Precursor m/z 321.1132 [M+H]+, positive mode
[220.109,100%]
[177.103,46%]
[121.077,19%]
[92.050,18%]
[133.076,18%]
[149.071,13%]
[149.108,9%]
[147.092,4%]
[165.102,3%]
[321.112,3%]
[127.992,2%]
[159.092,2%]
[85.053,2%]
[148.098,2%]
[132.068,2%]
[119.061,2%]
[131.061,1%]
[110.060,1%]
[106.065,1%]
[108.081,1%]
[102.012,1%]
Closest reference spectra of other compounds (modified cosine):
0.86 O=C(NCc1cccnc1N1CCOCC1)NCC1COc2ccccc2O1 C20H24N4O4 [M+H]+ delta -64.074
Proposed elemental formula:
C13H16N6O2S
What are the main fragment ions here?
220.109 C11H14N3O2+; 177.103 C10H13N2O+; 121.077 C7H9N2+
Please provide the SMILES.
O=C(NCc1cccnc1N1CCOCC1)Nc1nncs1
Instrument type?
Bruker timsTOF Pro 2
Collision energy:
20/40/60 eV combined
Collision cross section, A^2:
167.3
